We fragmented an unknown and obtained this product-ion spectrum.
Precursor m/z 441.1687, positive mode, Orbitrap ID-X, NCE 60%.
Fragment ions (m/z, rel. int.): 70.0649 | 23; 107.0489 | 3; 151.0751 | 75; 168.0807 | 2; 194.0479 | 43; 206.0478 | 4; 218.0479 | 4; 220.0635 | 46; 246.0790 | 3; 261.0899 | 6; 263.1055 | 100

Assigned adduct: [M+H]+. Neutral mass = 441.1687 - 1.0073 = 440.1614 Da.
Accurate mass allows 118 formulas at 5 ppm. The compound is C23H25ClN4O3 (-0.2 ppm, 13 rings plus double bonds).
Candidate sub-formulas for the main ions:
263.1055 C13H16ClN4+, loss of C10H10O3
220.0635 C11H11ClN3+, loss of C12H15NO3
194.0479 C9H9ClN3+, loss of C14H17NO3
151.0751 C9H11O2+, loss of C14H15ClN4O
70.0649 C4H8N+, loss of C19H18ClN3O3
With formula C23H25ClN4O3, the structure that explains the spectrum is c1c(Cl)cccc1-n1ccnc1N1CCN(C(=O)Cc2ccc(OC)c(OC)c2)CC1.
